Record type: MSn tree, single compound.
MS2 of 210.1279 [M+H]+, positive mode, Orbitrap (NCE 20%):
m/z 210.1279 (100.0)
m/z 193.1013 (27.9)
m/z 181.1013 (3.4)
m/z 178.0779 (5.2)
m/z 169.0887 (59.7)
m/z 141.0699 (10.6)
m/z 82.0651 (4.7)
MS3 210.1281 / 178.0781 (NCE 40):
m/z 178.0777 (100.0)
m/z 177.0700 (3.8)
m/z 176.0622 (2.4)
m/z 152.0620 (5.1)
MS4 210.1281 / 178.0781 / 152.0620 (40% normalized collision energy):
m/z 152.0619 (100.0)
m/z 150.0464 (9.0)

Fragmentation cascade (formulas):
C15H16N+, minus CH6N gives C14H10+, minus C2H2 gives C12H8+
{"formula": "C15H15N", "name": "Centanafadine", "smiles": "c1ccc2cc(C34CNCC3C4)ccc2c1"}
